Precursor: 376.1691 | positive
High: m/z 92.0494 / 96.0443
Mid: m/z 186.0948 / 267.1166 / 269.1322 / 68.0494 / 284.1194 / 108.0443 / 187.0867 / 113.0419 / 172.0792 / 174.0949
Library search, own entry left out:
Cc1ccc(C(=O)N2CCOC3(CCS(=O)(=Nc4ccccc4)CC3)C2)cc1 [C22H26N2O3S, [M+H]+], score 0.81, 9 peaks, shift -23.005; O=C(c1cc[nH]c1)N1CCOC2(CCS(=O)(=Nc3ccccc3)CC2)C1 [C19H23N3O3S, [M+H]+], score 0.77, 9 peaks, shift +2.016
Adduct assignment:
[M+H]+
Neutral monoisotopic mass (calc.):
375.1617
What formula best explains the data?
C19H25N3O3S
Suggested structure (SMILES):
Cc1nocc1CN1CCOC2(CCS(=O)(=Nc3ccccc3)CC2)C1
MS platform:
Orbitrap ID-X
CE:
NCE 30
